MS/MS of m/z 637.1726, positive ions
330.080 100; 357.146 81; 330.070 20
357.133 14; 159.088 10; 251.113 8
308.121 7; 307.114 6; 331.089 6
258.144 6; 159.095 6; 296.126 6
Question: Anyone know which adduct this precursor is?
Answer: [2M+Na]+
Question: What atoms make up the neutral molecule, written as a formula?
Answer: C12H21NO4S2
Question: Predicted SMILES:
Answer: CC(C)(C)C(O)CC(CO)NS(=O)(=O)c1cccs1
Question: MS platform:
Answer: Bruker timsTOF Pro 2
Question: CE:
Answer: 60 eV
Question: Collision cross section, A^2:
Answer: 246.0
